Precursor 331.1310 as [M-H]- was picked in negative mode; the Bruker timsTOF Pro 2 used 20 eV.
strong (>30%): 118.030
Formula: C17H20N2O5
Fragments: 118.030 C7H4NO-
Groups: carboxylic acid, amide, nitrile, benzene ring
Smiles: CC(Oc1ccccc1C#N)C(=O)N(CC(=O)O)C1CCOCC1
